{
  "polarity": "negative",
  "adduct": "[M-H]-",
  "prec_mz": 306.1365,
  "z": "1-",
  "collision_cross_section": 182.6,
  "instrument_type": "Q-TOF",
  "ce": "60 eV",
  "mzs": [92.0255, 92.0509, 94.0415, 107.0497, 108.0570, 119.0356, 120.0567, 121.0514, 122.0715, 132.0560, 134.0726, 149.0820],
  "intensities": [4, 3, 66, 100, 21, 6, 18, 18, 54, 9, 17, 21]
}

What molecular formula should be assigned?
C17H17N5O
Functional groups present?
amide; benzene ring; pyridine; piperidine
Name:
2-[4-(4H-1,2,4-triazol-3-yl)piperidine-1-carbonyl]quinoline
Annotation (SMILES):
O=C(c1ccc2ccccc2n1)N1CCC(c2nnc[nH]2)CC1
